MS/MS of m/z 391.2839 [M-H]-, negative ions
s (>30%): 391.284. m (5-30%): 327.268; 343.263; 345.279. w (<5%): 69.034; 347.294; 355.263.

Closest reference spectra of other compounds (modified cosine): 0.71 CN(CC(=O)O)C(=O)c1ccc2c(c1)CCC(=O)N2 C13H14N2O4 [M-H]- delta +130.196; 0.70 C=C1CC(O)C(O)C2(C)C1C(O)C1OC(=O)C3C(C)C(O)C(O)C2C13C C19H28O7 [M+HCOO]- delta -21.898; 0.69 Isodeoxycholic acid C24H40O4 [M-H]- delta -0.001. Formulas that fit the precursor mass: C25H41FS (-0.3 ppm), C22H39F3O2 (+2.5 ppm), C20H36N6O2 (+3.1 ppm), C24H40O4 (-3.8 ppm); 9 CHNOPSFCl formulas within 5 ppm. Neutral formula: C24H40O4. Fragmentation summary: 345.279 C23H37O2-; 343.263 C23H35O2-; 327.268 C23H35O-. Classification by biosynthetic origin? Terpenoids; Steroids. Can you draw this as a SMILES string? CC(CCC(=O)O)C1CCC2C3CCC4CC(O)CCC4(C)C3CC(O)C12C. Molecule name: Deoxycholic acid. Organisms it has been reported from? Homo sapiens. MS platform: Orbitrap ID-X. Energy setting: NCE 20/60 merged.
